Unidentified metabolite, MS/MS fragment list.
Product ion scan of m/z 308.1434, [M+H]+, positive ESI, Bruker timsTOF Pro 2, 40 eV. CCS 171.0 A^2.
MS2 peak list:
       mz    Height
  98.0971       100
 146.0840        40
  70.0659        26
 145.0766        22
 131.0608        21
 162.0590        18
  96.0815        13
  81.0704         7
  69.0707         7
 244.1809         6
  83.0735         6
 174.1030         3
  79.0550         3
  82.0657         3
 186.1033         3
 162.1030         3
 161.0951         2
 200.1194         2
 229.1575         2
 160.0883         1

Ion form [M+H]+; neutral M computed as 308.1434 - 1.0073 = 307.1361.
Mass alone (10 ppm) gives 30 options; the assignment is C15H21N3O2S, error +2.2 ppm, RDBE 7.
Explaining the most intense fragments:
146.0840 C9H10N2+, loss of C6H12NO2S
145.0766 C9H9N2+, loss of C6H13NO2S
131.0608 C8H7N2+, loss of C7H15NO2S
98.0971 C6H12N+, loss of C9H10N2O2S
70.0659 C4H8N+, loss of C11H14N2O2S
The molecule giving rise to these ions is Cc1cc2ncn(S(=O)(=O)N3CCCCCC3)c2cc1C (C15H21N3O2S).
